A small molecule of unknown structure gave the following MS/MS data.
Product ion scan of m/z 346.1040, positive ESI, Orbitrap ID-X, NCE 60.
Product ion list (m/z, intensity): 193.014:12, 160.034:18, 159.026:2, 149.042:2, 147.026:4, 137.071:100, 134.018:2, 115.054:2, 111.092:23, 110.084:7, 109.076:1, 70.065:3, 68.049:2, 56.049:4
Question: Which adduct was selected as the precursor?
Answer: [M+H]+
Question: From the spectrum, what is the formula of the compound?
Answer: C17H19N3OS2
Question: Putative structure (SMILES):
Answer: Cc1nn(C)c(C)c1C(=O)NCCc1ccc(-c2cccs2)s1
Question: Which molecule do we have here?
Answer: N-(2-{[2,2'-bithiophene]-5-yl}ethyl)-1,3,5-trimethyl-1H-pyrazole-4-carboxamide
